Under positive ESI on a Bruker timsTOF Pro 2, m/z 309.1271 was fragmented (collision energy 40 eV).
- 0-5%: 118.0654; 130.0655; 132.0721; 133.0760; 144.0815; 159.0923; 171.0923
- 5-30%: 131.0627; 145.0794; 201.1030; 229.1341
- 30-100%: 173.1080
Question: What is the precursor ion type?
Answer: [M+H]+
Question: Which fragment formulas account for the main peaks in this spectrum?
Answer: 229.1341 C14H17N2O+, 201.1030 C12H13N2O+, 173.1080 C11H13N2+, 159.0923 C10H11N2+, 133.0760 C8H9N2+
Question: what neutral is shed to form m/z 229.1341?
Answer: CH4O2S
Question: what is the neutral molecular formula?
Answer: C15H20N2O3S
Question: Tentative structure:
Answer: CC(C(=O)N1CCN(C2CC2)c2ccccc21)S(C)(=O)=O
Question: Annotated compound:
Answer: 1-(4-cyclopropyl-1,2,3,4-tetrahydroquinoxalin-1-yl)-2-methanesulfonylpropan-1-one
